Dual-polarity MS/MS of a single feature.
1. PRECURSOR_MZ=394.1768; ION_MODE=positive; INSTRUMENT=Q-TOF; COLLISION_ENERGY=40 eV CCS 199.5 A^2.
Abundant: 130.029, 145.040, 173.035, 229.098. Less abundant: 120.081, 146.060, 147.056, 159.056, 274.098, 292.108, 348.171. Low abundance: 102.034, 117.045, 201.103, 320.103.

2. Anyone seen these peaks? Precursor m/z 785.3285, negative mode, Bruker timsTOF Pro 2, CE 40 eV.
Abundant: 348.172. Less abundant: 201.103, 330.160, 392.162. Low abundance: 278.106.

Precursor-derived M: 393.1695 from 394.1768 as [M+H]+; 393.1679 from 785.3285 as [2M-H]-.
- Top-ranked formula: C22H23N3O4
- Major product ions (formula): from the [2M-H]- precursor, 392.162 C22H22N3O4-, 348.172 C21H22N3O2-, 330.160 C21H20N3O-, 201.103 C12H13N2O-
- What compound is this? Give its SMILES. c1ccc2c(=O)n(CC(C)C)nc(C(=O)Nc3cccc(C(C)C(=O)O)c3)c2c1
